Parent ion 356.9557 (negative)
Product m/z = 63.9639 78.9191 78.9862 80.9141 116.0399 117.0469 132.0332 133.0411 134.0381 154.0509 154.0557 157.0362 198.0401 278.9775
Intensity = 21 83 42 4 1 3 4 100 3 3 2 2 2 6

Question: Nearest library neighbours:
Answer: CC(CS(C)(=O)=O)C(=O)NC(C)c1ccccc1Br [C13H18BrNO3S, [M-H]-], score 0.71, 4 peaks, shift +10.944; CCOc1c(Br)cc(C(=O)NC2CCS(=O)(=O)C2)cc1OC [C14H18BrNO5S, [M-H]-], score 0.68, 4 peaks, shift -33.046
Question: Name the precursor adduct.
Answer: [M-H]-
Question: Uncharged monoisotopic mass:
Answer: 357.9623
Question: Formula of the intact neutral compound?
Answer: C12H11BrN2O4S
Question: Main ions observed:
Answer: 133.0411 C7H5N2O-; 78.9862 CH3O2S-; 78.9191 Br-
Question: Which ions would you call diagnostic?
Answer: 78.9191 = bromide
Question: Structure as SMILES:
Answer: CS(=O)(=O)Nc1ccccc1NC(=O)c1ccc(Br)o1
Question: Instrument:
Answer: Bruker timsTOF Pro 2
Question: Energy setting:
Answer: 40 eV
Question: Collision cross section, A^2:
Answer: 171.5
